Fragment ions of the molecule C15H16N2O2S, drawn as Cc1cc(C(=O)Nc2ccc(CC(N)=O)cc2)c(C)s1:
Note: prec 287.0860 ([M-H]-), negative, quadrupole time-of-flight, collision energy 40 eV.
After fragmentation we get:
104.050 | 3 (C7H6N-)
109.011 | 3 (C6H5S-)
111.028 | 100 (C6H7S-)
132.046 | 5 (C8H6NO-)
149.072 | 52 (C8H9N2O-)
